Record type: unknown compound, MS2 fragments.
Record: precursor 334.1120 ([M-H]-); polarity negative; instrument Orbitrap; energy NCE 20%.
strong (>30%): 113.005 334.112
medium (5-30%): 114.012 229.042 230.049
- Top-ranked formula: C18H17N5S
- Structure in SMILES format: Cc1ccccc1CNc1ccc(-c2nn3c(C)nnc3s2)cc1
